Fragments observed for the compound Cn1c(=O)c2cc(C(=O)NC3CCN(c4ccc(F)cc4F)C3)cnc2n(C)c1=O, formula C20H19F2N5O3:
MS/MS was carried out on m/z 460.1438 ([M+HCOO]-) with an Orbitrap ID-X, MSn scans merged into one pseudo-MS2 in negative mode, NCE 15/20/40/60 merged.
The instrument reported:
mz,rel. int.,annotation
414.1383,999,C20H18F2N5O3-
208.0722,888,
76.0187,372,
133.0401,166,
151.0509,143,
164.0461,93,
190.0621,76,C9H8N3O2-
